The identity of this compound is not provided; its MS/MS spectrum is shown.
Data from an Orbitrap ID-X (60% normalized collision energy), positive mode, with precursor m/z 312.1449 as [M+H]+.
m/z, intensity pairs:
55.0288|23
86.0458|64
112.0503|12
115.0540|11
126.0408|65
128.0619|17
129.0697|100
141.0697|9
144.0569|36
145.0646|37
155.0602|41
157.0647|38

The [M+H]+ assignment implies a neutral mass of 312.1449 - 1.0073 = 311.1376 Da.
Accurate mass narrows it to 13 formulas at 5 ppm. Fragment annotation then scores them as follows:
C11H18ClN9 +0.8 ppm, 66%
C16H17N5O2 -1.9 ppm, 100%
C11H17F4N5O +2.3 ppm, 48%
C8H19ClFN9O -2.9 ppm, 76%
Fragment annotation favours C16H17N5O2, with a -1.9 ppm error and RDBE of 11.
Top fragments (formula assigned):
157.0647 C11H9O+, loss of C5H9N5O
145.0646 C10H9O+, loss of C6H9N5O
144.0569 C10H8O+, loss of C6H10N5O
141.0697 C11H9+, loss of C5H9N5O2
129.0697 C10H9+, loss of C6H9N5O2
128.0619 C10H8+, loss of C6H10N5O2
126.0408 C3H4N5O+, loss of C13H14O
115.0540 C9H7+, loss of C7H11N5O2
86.0458 CH4N5+, loss of C15H14O2
Q: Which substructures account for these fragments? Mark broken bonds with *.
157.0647 *COc1ccc2ccccc2c1
145.0646 *Oc1ccc2ccccc2c1
144.0569 *Oc1ccc2ccccc2c1
129.0697 *c1ccc2ccccc2c1
Everything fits CCCn1nnc(NC(=O)COc2ccc3ccccc3c2)n1, a C16H17N5O2 molecule.
